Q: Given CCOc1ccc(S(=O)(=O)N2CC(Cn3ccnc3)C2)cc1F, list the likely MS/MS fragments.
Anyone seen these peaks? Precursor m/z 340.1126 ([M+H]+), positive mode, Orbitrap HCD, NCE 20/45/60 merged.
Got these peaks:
strong (>30%): 340.1129
medium (5-30%): 203.0173 127.0189 139.0302 109.0759 167.0615 174.9860 83.0291 69.0446
weak (<5%): 155.0501 107.0603 157.0660
